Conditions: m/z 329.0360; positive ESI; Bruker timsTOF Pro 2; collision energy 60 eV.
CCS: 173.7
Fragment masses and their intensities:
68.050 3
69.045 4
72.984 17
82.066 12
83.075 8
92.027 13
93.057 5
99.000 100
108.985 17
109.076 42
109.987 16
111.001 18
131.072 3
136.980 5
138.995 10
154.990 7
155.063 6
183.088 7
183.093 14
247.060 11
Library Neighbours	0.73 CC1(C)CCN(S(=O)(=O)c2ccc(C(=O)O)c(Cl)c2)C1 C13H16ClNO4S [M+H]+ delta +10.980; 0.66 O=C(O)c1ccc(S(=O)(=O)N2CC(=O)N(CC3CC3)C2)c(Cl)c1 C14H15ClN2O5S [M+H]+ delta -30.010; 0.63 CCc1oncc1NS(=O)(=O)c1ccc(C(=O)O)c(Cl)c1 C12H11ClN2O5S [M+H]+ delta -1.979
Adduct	[M+H]+
Formula	C13H13ClN2O4S
Precursor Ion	C13H14ClN2O4S+
Fragments	138.995 C5H3N2OS+; 136.980 C7H2ClO+; 111.001 C4H3N2S+; 109.076 C6H9N2+; 93.057 C6H7N+; 83.075 C5H9N+; 82.066 C5H8N+; 68.050 C4H6N+
Smiles	N#CC1CCN(S(=O)(=O)c2ccc(C(=O)O)c(Cl)c2)CC1
